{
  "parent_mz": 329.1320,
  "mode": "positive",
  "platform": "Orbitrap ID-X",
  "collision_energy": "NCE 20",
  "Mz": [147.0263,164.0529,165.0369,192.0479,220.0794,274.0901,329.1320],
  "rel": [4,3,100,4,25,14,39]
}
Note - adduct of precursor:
[M+H]+
Neutral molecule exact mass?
328.1245
Possible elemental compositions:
C18H20N2O2S (+0.5 ppm), C14H23ClF2O4 (-1.7 ppm), C23H17FO (-4.9 ppm); 29 CHNOPSFCl formulas within 5 ppm
Neutral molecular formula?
C18H20N2O2S
Annotation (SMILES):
CCSc1ccccc1C(=O)N1CC(Oc2ccnc(C)c2)C1
Give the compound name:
4-({1-[2-(ethylsulfanyl)benzoyl]azetidin-3-yl}oxy)-2-methylpyridine
